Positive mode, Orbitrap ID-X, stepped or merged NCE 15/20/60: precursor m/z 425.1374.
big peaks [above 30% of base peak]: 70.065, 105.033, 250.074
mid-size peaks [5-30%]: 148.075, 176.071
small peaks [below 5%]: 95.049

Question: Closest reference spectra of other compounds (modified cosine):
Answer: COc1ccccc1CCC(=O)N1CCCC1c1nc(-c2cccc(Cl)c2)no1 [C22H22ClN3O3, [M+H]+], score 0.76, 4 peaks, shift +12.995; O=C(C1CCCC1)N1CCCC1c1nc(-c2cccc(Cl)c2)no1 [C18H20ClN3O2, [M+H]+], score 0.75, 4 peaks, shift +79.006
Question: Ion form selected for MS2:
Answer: [M+H]+
Question: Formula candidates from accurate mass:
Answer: C22H21ClN4O3 (-0.2 ppm), C17H18F2N6O5 (-1.3 ppm), C19H30ClFO3S2 (-1.8 ppm), C18H22FN4O5P (-2.5 ppm), C14H18FN10O3P (+3.8 ppm); 121 CHNOPSFCl formulas within 5 ppm
Question: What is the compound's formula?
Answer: C22H21ClN4O3
Question: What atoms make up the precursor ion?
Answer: C22H22ClN4O3+
Question: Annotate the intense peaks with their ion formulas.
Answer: 250.074 C12H13ClN3O+; 176.071 C10H10NO2+; 148.075 C9H10NO+; 105.033 C7H5O+; 70.065 C4H8N+
Question: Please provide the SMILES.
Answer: CC(NC(=O)c1ccccc1)C(=O)N1CCCC1c1nc(-c2cccc(Cl)c2)no1
Question: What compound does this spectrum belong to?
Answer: N-(1-{2-[3-(3-CHLOROPHENYL)-1,2,4-OXADIAZOL-5-YL]PYRROLIDIN-1-YL}-1-OXOPROPAN-2-YL)BENZAMIDE
